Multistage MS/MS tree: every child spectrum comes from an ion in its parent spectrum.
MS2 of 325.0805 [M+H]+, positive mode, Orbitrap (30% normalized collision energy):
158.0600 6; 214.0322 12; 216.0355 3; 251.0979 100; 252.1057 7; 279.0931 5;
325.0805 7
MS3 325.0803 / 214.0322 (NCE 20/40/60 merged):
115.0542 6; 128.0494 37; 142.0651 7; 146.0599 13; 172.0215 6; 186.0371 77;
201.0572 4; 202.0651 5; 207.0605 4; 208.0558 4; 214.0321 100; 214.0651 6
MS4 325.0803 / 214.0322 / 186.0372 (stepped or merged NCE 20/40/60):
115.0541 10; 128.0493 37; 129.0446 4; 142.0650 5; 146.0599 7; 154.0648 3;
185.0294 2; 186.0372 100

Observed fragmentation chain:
C18H14FN2OS+, minus C6H6FN gives C12H8NOS+, minus CO gives C11H8NS+
Write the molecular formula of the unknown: C18H13FN2OS
Enter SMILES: O=C1CSC(c2ccc3ccccc3n2)N1c1ccc(F)cc1
